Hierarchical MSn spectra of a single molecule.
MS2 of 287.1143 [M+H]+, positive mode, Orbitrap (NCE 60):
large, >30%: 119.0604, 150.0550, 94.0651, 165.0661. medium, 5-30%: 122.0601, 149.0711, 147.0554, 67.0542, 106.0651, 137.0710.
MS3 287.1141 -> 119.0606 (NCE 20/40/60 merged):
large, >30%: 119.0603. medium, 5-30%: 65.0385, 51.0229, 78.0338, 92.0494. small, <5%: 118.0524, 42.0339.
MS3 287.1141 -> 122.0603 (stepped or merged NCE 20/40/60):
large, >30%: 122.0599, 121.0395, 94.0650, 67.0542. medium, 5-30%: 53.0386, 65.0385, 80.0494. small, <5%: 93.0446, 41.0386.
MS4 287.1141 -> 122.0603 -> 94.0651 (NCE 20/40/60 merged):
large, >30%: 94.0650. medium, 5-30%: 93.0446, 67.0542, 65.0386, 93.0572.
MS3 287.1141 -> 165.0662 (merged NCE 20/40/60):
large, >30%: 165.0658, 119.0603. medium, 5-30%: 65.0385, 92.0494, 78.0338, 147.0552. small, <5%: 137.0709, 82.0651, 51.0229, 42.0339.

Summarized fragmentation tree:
C14H15N4O3+ -(C7H8N2O3)-> C7H7N2+
C14H15N4O3+ -(C7H7N3O2)-> C7H8NO+ -(CO)-> C6H8N+
C14H15N4O3+ -(C6H6N2O)-> C8H9N2O2+
Which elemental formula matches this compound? C14H14N4O3. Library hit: Pyridoxal isonicotinoyl hydrazone. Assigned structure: Cc1ncc(CO)c(C=NNC(=O)c2ccncc2)c1O.
